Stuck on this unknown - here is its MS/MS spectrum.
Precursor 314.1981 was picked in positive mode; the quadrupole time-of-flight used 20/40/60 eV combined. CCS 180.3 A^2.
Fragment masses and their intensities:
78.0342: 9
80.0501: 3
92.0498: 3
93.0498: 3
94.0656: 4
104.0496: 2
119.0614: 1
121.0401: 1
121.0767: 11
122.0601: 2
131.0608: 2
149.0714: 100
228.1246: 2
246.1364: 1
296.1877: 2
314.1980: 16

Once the [M+H]+ adduct is accounted for, M = 314.1981 - 1.0073 = 313.1908 Da.
17 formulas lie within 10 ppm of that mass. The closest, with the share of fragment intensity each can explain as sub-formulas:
C17H23N5O +1.8 ppm, 98%
C14H24FN5O2 -1.9 ppm, 96%
C15H28N3O2P -3.5 ppm, 97%
C14H27N5OS -9.0 ppm, 96%
Equal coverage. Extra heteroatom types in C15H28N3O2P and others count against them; C17H23N5O stands (+1.8 ppm, RDBE 9).
Fragment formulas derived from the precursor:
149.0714 C8H9N2O+, loss of C9H15N3
121.0767 C7H9N2+, loss of C10H15N3O
92.0498 C6H6N+, loss of C11H18N4O
78.0342 C5H4N+, loss of C12H20N4O
The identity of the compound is c1cnc(N(C)C)c(C(=O)Nc2cnn(C3CCCC3)c2C)c1, formula C17H23N5O.
